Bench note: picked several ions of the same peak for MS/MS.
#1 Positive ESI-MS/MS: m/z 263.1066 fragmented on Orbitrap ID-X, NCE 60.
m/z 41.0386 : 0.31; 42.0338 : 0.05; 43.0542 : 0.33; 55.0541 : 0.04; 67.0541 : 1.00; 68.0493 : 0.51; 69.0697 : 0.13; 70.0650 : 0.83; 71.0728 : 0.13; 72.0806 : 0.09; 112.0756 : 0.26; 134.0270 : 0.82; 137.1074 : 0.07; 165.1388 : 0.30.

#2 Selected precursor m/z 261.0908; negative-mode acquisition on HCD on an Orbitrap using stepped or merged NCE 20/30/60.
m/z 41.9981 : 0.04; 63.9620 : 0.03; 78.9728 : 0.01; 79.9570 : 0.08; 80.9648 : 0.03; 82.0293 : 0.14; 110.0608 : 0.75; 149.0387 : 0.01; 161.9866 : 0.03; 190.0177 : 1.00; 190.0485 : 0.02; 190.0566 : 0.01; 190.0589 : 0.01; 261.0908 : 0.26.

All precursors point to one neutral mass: 262.0993 from 263.1066 as [M+H]+, 262.0981 from 261.0908 as [M-H]-.
formula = C10H18N2O4S
fragments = from the [M+H]+ precursor, 134.0270 C4H8NO2S+, 70.0650 C4H8N+, 68.0493 C4H6N+, 67.0541 C5H7+, 43.0542 C3H7+
smiles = O=C(O)C1CCC(NS(=O)(=O)N2CCCC2)C1
